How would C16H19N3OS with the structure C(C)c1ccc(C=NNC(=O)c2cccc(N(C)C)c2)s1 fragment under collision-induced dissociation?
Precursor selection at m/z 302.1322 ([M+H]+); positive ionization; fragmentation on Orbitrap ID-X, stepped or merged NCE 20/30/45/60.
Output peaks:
62.0182:96 106.0648:137 120.0805:102 121.0883:113 134.0598:230 138.0369:217 147.0915:104 148.0629:90 148.0755:147 150.0786:276 302.1321:999
